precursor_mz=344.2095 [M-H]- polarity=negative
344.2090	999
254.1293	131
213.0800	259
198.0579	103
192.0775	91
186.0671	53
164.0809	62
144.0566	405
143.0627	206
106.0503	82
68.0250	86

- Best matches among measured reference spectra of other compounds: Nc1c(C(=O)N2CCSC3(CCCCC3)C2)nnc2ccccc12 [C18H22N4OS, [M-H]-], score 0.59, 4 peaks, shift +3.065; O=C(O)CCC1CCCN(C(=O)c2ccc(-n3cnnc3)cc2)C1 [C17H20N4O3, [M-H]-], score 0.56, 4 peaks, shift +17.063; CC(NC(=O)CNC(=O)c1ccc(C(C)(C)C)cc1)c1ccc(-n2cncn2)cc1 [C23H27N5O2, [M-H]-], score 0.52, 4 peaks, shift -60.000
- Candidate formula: C18H27N5O2
- Which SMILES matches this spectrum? CC(NC(=O)N(CC(C)(C)O)C(C)C)c1cccc(-n2cncn2)c1
- Which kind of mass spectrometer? Bruker timsTOF Pro 2
- Collision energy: stepped 20/40/60 eV
- CCS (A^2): 194.9
